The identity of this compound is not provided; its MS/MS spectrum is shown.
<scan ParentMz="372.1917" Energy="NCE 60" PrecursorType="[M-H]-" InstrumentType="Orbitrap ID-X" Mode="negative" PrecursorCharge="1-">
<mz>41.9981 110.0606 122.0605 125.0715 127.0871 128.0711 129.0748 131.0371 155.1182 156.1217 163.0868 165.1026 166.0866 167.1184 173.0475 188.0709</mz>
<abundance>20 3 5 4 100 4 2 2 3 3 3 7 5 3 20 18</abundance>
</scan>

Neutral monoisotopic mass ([M-H]-): 372.1917 + 1.0073 = 373.1990 Da
My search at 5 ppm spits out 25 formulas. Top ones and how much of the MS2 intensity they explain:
C14H28N7O3P -0.4 ppm, 97%
C20H27N3O4 -3.2 ppm, 97%
C16H23N9O2 +4.0 ppm, 97%
Candidates C20H27N3O4 and C16H23N9O2 explain the spectrum equally; C20H27N3O4 is correct (-3.2 ppm, RDBE 9).
Going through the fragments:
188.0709 C11H10NO2-, loss of C9H16N2O2
173.0475 C10H7NO2-, loss of C10H19N2O2
166.0866 C9H12NO2-, loss of C11H14N2O2
165.1026 C9H13N2O-, loss of C11H13NO3
127.0871 C6H11N2O-, loss of C14H15NO3
122.0605 C7H8NO-, loss of C13H18N2O3
41.9981 CNO-, loss of C19H26N2O3; cyanate
Fragment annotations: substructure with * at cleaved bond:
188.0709 *C1CC(=O)N(c2cccc(OC)c2)C1
173.0475 *Oc1cccc(N2CC(*)CC2=O)c1
166.0866 *C(=O)C1CCCCN1C(=O)CC
127.0871 *NC(=O)C1CCCCN1*
Candidate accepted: C1(NC(=O)C2CCCCN2C(=O)CC)CC(=O)N(c2cccc(OC)c2)C1, C20H27N3O4.
